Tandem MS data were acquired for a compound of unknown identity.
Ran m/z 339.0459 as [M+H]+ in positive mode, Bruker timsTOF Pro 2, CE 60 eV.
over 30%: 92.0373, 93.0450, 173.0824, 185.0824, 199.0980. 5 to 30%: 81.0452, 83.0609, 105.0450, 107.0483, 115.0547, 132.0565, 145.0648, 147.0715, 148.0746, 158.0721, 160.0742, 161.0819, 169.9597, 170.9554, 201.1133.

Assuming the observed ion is [M+H]+, M is 339.0459 - 1.0073 = 338.0386 Da.
The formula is C13H15BrN4O2 (+2.3 ppm, RDBE 8).
Observed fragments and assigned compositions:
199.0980 C11H11N4+, loss of C2H5BrO2
185.0824 C10H9N4+, loss of C3H7BrO2
173.0824 C9H9N4+, loss of C4H7BrO2
93.0450 C5H5N2+, loss of C8H11BrN2O2
92.0373 C5H4N2+, loss of C8H12BrN2O2
Q: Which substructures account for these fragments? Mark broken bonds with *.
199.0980 *c1c[nH]c(-c2nnc3n2CCC(*)CC3)c1
Our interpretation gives methyl 3-(4-bromo-1H-pyrrol-2-yl)-5H,6H,7H,8H,9H-[1,2,4]triazolo[4,3-a]azepine-7-carboxylate (C13H15BrN4O2): COC(=O)C1CCc2nnc(-c3cc(Br)c[nH]3)n2CC1
